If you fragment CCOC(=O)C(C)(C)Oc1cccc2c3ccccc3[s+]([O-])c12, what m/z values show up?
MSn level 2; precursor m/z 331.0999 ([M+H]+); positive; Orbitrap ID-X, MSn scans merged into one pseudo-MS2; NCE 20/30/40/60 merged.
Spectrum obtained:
59.0490:66[C3H7O+] 68.9793:43 77.0385:24[C6H5+] 95.0491:26[C6H7O+] 126.0463:39 127.0541:95 139.0542:22 145.0647:72 170.0185:35[C11H6S+] 171.0262:999[C11H7S+] 172.0341:81[C11H8S+] 199.0211:476[C12H7OS+] 200.0289:136[C12H8OS+] 217.0318:399[C12H9O2S+] 331.0996:87[C18H19O4S+]
